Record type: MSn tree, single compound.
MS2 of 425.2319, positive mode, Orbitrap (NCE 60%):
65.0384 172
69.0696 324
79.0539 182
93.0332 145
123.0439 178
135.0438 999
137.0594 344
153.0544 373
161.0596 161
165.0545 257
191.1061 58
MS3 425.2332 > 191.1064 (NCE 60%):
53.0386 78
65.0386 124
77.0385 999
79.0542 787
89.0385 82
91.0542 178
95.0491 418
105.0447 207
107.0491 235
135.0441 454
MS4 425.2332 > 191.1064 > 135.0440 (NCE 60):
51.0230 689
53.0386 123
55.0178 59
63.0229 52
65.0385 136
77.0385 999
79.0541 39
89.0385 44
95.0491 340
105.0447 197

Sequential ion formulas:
C26H33O5+ -(C14H18O3)-> C12H15O2+ -(C4H8)-> C8H7O2+
Adduct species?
[M+H]+
State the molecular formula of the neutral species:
C26H32O5
Classification:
Isoflavonoids / O-methylated isoflavonoids
Proposed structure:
C(C=C(C)C)c1c(O)ccc(C2COc3cc(O)c(CC=C(C)C)c(OC)c3C2)c1O
Which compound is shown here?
Licoricidin
